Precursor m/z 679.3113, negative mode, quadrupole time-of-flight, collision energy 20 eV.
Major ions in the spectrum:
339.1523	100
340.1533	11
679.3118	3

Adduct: [2M-H]-
Formula: C17H22F2N2O3
Precursor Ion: C34H43F4N4O6-
Fragments: 339.1523 C17H21F2N2O3-
